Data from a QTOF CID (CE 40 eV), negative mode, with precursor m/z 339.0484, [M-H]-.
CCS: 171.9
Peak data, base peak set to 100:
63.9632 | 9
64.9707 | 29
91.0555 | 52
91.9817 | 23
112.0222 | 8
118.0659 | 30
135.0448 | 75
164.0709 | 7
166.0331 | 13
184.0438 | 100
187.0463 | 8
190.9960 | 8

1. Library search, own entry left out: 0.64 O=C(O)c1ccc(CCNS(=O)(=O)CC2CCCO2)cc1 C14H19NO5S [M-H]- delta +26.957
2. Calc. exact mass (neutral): 340.0551
3. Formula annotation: C14H16N2O4S2
4. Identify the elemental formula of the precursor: C14H15N2O4S2-
5. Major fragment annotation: 184.0438 C8H10NO2S-; 135.0448 C8H7O2-; 118.0659 C8H8N-; 91.0555 C7H7-; 64.9707 HO2S-
6. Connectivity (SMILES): c1(C(=O)O)ccc(CCNS(=O)(=O)c2sc(C)nc2C)cc1
